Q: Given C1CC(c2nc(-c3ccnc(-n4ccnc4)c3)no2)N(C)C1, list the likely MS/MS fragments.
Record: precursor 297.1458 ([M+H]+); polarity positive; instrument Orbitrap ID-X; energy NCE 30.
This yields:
m 5-30%: m/z 214.072 [C10H8N5O+] 297.146 [C15H17N6O+]
s >30%: m/z 84.080 [C5H10N+] 171.066 [C9H7N4+]
